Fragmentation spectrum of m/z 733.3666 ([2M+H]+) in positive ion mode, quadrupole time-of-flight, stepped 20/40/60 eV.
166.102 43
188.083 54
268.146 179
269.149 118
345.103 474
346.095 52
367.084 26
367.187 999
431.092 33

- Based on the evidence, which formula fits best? C19H22N6O2
- Note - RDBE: 12
- SMILES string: Cn1c(C2C(C3CC3)CCN2c2nc3c(cc2C#N)CCOC3)n[nH]c1=O
